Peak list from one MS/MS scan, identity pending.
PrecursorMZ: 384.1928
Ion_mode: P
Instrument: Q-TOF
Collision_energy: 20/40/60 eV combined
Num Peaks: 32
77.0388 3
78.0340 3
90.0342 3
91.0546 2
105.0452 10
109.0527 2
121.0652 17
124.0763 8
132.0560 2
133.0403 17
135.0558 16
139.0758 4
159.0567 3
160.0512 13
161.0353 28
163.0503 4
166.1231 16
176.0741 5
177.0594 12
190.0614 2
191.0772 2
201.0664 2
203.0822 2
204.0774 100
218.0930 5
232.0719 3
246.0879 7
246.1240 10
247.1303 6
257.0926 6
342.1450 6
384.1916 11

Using [M+H]+, the arithmetic 384.1928 - 1.0073 gives 383.1855 Da for M.
66 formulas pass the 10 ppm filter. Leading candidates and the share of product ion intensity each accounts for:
C14H25N9O2S +0.9 ppm, 94%
C21H25N3O4 +2.7 ppm, 98%
C19H22FN7O -3.8 ppm, 96%
C15H26N7O3P +5.3 ppm, 100%
Candidate C21H25N3O4 preferred (+2.7 ppm, RDBE 11); candidates such as C15H26N7O3P achieve the same coverage only with more heteroatom kinds.
What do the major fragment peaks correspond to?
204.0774 C10H10N3O2+, loss of C11H16O2
166.1231 C10H16NO+, loss of C11H10N2O3
161.0353 C8H5N2O2+, loss of C13H21NO2
160.0512 C8H6N3O+, loss of C13H20O3
135.0558 C7H7N2O+, loss of C14H19NO3
133.0403 C7H5N2O+, loss of C14H21NO3
121.0652 C8H9O+, loss of C13H17N3O3
In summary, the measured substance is CCc1ccc(C2COCCN2C(=O)c2cc(C)nc3onc(C(C)C)c23)o1, of composition C21H25N3O4.
